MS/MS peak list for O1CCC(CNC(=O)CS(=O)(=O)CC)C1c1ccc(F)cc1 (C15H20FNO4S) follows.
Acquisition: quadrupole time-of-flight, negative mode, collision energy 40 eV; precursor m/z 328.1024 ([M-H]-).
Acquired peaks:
strong (>30%): 78.9865 [CH3O2S-]
medium (5-30%): 63.9634 [O2S-] 107.0177 [C3H7O2S-]
Ion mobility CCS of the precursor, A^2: 175.5
